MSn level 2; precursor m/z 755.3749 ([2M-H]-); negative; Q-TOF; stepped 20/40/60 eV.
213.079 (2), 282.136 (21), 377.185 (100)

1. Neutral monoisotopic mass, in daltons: 378.1917
2. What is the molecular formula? C19H22N8O
3. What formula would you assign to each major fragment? 377.185 C19H21N8O-, 282.136 C15H16N5O-
4. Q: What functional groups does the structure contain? amide, tertiary amine, benzene ring, piperazine
5. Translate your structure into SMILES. Cc1nc(CN2CCN(c3ccc(C(=O)Nc4ccccc4)nn3)CC2)n[nH]1
